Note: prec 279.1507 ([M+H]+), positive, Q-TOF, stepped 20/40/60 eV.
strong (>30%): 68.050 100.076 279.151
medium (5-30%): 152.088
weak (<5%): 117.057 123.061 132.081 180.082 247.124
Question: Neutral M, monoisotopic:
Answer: 278.1431
Question: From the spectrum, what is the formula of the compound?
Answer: C15H19FN2O2
Question: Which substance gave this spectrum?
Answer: 6-fluoro-2-[(2R,4S)-4-methoxypyrrolidine-2-carbonyl]-1,2,3,4-tetrahydroisoquinoline
Question: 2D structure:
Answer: COC1CNC(C(=O)N2CCc3cc(F)ccc3C2)C1
